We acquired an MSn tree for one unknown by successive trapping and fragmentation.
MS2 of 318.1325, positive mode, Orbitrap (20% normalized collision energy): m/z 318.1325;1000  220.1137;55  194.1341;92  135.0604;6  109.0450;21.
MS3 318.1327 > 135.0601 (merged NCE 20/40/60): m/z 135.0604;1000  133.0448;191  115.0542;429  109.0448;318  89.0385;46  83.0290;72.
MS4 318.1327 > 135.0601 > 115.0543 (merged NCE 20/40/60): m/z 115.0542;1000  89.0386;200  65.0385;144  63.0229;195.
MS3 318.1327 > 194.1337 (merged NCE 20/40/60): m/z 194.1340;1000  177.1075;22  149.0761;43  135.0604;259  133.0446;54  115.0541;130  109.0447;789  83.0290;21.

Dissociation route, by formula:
C18H21FNOS+ -(C9H13NOS)-> C9H8F+ -(FH)-> C9H7+
C18H21FNOS+ -(C6H4OS)-> C12H17FN+
Question: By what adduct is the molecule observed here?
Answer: [M+H]+
Question: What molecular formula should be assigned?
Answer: C18H20FNOS
Question: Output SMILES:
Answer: O=C(Cc1cccs1)N1CCCCC(c2ccc(F)cc2)C1
